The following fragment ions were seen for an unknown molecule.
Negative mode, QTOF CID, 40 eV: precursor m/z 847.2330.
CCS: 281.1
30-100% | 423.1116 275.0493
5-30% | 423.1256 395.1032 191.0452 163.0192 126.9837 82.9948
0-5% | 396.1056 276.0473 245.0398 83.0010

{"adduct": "[2M-H]-", "neutral_mass": "424.1205", "fragments": "82.9948 C4H3S-", "formula": "C21H20N4O4S", "smiles": "C#CCCC1(CCC(=O)Nc2cc3c(cc2NC(=O)c2cccs2)OCCO3)N=N1"}
